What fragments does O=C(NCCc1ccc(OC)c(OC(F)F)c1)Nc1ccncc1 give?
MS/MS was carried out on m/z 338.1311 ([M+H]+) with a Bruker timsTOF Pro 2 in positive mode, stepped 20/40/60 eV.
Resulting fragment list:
78.0338 6 C5H4N+
95.0607 100 C5H7N2+
121.0401 21 C6H5N2O+
318.1252 5 C16H17FN3O3+
338.1317 26 C16H18F2N3O3+
